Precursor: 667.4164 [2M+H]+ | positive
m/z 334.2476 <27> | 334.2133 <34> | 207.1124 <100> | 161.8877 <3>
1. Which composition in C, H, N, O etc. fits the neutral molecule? C18H27N3O3
2. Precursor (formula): C36H55N6O6+
3. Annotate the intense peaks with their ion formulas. 334.2133 C18H28N3O3+, 207.1124 C11H15N2O2+
4. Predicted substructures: amide, alcohol, pyrazole
5. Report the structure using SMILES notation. CCn1nc(C(=O)NC2CC3(CC(O)C3)C2)c2c1C(C)OC(C)C2
6. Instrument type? Bruker timsTOF Pro 2
7. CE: 60 eV
8. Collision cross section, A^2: 274.8
